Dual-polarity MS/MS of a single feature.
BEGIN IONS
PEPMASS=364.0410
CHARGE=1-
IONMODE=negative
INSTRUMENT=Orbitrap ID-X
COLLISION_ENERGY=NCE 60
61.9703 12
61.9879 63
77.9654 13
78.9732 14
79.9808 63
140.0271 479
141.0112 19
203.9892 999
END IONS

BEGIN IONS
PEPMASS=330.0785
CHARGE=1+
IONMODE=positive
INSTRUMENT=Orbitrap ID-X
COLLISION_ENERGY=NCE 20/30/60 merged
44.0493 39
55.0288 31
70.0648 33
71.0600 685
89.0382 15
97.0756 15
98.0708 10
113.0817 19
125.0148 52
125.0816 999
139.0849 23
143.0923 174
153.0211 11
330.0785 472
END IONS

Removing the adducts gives 329.0716 from 364.0410 as [M+Cl]-; 329.0712 from 330.0785 as [M+H]+.
Question: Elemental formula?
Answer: C12H16ClN5O2S
Question: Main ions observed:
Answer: from the [M+Cl]- precursor, 203.9892 C7H7ClNO2S-, 79.9808 H2NO2S-
Question: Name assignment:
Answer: 4-chloro-N-{[5-(dimethylamino)-4H-1,2,4-triazol-3-yl]methyl}-3-methylbenzene-1-sulfonamide
Question: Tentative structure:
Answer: Cc1cc(S(=O)(=O)NCc2nc(N(C)C)n[nH]2)ccc1Cl
